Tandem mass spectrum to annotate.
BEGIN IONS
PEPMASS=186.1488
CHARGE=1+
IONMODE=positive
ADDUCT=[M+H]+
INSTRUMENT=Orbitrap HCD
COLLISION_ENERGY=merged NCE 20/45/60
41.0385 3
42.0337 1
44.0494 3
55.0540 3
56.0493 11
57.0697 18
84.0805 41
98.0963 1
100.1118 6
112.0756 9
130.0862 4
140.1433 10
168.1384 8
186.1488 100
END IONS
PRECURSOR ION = C10H20NO2+
FORMULA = C10H19NO2
SMILES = C1CCN(CC(C)C)CC1C(=O)O
